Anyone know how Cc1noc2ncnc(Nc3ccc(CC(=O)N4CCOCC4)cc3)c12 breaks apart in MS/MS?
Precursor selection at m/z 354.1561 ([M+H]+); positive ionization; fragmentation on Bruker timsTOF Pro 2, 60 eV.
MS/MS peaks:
```
pic 88.0763 / 13 <C4H10NO+>
pic 106.0657 / 21 <C7H8N+>
pic 107.0246 / 41
pic 131.0617 / 50 <C8H7N2+>
pic 132.0451 / 31 <C8H6NO+>
pic 154.0532 / 28 <C10H6N2+>
pic 155.0611 / 63 <C10H7N2+>
pic 159.0560 / 10 <C9H7N2O+>
pic 169.0767 / 100 <C11H9N2+>
pic 197.0725 / 13
pic 198.0670 / 25
pic 211.0747 / 11
pic 212.0817 / 12
pic 225.0778 / 19 <C12H9N4O+>
pic 239.0940 / 13 <C13H11N4O+>
```
